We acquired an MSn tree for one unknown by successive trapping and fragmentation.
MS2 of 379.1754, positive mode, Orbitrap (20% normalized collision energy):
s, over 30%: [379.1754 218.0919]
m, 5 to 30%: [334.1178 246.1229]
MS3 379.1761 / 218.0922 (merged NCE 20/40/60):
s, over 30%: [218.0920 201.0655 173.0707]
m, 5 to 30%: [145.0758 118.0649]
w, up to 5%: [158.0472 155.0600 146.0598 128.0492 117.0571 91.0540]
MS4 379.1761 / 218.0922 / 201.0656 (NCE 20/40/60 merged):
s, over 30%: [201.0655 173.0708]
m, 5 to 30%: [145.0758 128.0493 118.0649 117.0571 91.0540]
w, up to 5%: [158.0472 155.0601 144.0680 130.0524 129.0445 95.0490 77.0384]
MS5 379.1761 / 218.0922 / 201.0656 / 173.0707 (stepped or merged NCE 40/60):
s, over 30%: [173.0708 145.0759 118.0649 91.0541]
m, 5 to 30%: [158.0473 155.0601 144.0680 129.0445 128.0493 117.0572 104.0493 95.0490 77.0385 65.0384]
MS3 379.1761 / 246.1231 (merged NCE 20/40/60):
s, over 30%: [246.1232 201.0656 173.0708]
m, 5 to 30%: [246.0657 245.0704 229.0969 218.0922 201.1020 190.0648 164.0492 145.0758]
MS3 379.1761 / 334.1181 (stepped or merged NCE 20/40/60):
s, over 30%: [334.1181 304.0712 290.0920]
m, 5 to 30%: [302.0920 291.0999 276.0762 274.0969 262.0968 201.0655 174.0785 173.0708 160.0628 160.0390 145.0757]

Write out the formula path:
C21H23N4O3+, minus C10H11NO gives C11H12N3O2+, minus H3N gives C11H9N2O2+, minus CO gives C10H9N2O+
C21H23N4O3+, minus C8H7NO gives C13H16N3O2+
C21H23N4O3+, minus C2H7N gives C19H16N3O3+
adduct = [M+H]+
formula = C21H22N4O3
smiles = CCOc1ncc(C)c2c1C(c1ccc(C#N)cc1OC)C(C(N)=O)=C(C)N2
name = Finerenone
